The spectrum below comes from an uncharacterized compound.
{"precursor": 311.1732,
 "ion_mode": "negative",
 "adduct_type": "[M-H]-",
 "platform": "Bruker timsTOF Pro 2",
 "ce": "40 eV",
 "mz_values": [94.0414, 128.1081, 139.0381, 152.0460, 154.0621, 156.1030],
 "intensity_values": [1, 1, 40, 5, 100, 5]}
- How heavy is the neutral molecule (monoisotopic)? 312.1798
- Precursor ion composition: C14H23N4O4-
- MS2 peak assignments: 156.1030 C8H14NO2-; 154.0621 C6H8N3O2-; 152.0460 C6H6N3O2-
- Give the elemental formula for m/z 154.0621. C6H8N3O2-
- Anyone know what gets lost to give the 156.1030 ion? C6H9N3O2
- Composition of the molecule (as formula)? C14H24N4O4
- Rings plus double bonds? 5
- Which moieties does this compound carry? ester; alcohol; methoxy; urea; pyrazole
- Proposed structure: COC(=O)c1cc(NC(=O)NC(CO)CC(C)(C)C)n(C)n1
